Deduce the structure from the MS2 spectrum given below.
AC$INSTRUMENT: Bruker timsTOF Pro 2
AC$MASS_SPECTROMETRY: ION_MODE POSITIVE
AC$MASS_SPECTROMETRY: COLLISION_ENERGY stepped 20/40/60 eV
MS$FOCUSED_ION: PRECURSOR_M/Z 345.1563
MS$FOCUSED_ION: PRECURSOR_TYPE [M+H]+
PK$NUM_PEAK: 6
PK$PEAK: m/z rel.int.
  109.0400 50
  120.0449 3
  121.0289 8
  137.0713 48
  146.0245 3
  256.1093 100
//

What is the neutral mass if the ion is [M+H]+? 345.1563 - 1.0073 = 344.1490 Da.
Even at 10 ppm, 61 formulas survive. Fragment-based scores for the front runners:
C10H20N10O2S -0.3 ppm, 100%
C17H20N4O4 +1.7 ppm, 100%
C14H21FN4O5 -1.7 ppm, 100%
C11H21N8O3P +4.7 ppm, 100%
Result: C17H20N4O4 (+1.7 ppm, RDBE 10). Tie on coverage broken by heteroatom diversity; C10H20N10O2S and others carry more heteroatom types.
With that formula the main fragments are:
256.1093 C14H14N3O2+, loss of C3H7NO2
137.0713 C7H9N2O+, loss of C10H12N2O3
109.0400 C5H5N2O+, loss of C12H16N2O3
Verdict: c1(C(=O)Nc2ccc(C(=O)NC(C)C(=O)O)cc2)cc(C)nn1CC (formula C17H20N4O4).
